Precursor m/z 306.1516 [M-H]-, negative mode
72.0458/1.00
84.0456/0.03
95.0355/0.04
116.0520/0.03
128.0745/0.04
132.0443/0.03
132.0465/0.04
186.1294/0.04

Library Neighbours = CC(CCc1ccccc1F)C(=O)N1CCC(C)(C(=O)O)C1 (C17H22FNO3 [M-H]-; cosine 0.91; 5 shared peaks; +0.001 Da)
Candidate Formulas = C17H22FNO3 (+1.6 ppm), C15H24F3NS (+2.3 ppm), C12H26ClN5S (-2.8 ppm), C12H25N3O4S (+7.5 ppm); 21 CHNOPSFCl formulas within 10 ppm
Formula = C17H22FNO3
Smiles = CC(CCc1ccccc1F)C(=O)N1CCCC(C(=O)O)C1
Name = 1-[4-(2-fluorophenyl)-2-methylbutanoyl]piperidine-3-carboxylic acid
Instrument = Bruker timsTOF Pro 2
Collision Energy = 60 eV
Ccs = 173.3
